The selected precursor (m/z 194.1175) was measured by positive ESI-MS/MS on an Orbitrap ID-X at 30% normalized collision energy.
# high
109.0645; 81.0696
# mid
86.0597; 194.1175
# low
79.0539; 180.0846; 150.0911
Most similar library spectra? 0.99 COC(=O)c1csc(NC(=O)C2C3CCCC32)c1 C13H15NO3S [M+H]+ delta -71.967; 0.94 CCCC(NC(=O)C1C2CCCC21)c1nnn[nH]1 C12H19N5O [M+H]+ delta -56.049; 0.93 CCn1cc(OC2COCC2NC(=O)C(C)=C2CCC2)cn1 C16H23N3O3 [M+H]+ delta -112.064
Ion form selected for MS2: [M+H-H2O]+
Uncharged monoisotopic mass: 211.1208
Top-ranked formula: C11H17NO3
Annotate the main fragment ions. 109.0645 C7H9O+, 86.0597 C4H8NO+, 81.0696 C6H9+
Best-matching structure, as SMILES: O=C1CCCN1C1CCCCC1C(=O)O
